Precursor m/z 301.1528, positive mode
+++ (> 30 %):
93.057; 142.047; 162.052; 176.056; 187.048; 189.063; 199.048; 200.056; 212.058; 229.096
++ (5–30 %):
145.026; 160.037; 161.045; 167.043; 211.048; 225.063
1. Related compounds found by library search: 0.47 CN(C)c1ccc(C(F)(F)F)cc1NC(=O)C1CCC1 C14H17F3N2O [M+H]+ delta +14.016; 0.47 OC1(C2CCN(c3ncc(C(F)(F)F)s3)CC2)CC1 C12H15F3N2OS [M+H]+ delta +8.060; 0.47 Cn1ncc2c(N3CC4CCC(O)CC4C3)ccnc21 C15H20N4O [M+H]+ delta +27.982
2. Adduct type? [M+H]+
3. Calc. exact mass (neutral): 300.1449
4. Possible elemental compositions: C15H19F3N2O (+1.9 ppm), C13H16N8O (+2.7 ppm), C9H24N4O5S (-4.1 ppm), C9H22ClFN6O2 (-7.2 ppm), C10H20N8OS (-8.5 ppm); 30 CHNOPSFCl formulas within 10 ppm
5. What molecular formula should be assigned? C15H19F3N2O
6. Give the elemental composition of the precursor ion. C15H20F3N2O+
7. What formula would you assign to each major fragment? 229.096 C11H12F3N2+; 212.058 C10H7F3N2+; 200.056 C9H7F3N2+; 199.048 C9H6F3N2+; 189.063 C8H8F3N2+; 187.048 C8H6F3N2+; 176.056 C7H7F3N2+; 162.052 C7H7F3N+
8. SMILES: CC(C)C(=O)Nc1cc(C(F)(F)F)ccc1N1CCCC1
9. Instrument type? Bruker timsTOF Pro 2
10. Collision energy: 60 eV
11. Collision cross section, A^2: 167.3
